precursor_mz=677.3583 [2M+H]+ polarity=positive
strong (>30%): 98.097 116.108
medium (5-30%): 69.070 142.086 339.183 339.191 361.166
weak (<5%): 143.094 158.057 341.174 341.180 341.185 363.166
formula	C18H27ClN2O2
precursor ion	C36H55Cl2N4O4+
fragments	339.183 C18H28ClN2O2+; 142.086 C7H12NO2+; 116.108 C6H14NO+; 98.097 C6H12N+; 69.070 C5H9+
name	N-[3-(3-chlorophenyl)-2,2-dimethylpropyl]-3-(1-hydroxyethyl)pyrrolidine-1-carboxamide
smiles	CC(O)C1CCN(C(=O)NCC(C)(C)Cc2cccc(Cl)c2)C1
instrument	Bruker timsTOF Pro 2
collision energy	60 eV
ccs	258.2
